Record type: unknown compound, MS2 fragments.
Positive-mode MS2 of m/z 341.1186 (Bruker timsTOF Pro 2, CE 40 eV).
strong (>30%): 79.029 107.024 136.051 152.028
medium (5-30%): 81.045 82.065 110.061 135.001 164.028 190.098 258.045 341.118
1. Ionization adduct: [M+H]+
2. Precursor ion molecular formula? C16H17N6OS+
3. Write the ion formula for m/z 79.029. C4H3N2+
4. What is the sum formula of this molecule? C16H16N6OS
5. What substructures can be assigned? amide, aniline nitrogen, piperidine, thiophene, pyrimidine
6. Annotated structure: n1ccncc1C(=O)N1CCC(Nc2ncnc3sccc23)CC1
